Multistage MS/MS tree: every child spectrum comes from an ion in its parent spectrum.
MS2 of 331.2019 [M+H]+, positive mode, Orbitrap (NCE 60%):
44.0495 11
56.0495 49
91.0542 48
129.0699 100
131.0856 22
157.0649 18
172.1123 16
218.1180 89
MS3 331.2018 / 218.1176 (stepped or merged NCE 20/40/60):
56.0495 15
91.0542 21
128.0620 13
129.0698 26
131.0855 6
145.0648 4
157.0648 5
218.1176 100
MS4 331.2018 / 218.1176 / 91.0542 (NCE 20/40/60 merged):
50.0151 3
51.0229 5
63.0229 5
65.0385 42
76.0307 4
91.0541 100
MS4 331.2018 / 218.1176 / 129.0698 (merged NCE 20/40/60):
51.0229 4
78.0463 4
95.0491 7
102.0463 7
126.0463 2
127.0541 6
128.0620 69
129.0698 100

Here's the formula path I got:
C19H27N2O3+, minus C6H11NO gives C13H16NO2+, minus C6H9NO2 gives C7H7+
C19H27N2O3+, minus C6H11NO gives C13H16NO2+, minus C3H7NO2 gives C10H9+
Composition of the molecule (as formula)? C19H26N2O3. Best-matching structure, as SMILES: CC(C(=O)NC1CCCC1)N1CC(C(=O)O)C(c2ccccc2)C1.
